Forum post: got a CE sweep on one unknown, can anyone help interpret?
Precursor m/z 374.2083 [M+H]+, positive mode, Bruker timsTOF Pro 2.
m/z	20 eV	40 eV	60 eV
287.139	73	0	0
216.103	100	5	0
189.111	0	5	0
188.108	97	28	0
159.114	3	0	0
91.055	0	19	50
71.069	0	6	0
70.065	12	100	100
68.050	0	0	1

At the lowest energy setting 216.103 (C13H14NO2+) is the base peak; at the highest, 70.065 (C4H8N+) is.
fragments: 287.139 C16H19N2O3+, 216.103 C13H14NO2+, 188.108 C12H14NO+, 91.055 C7H7+, 70.065 C4H8N+
formula: C20H27N3O4
smiles: CN(CC(=O)N1CCOCC1)C(=O)C1CCCN1C(=O)Cc1ccccc1
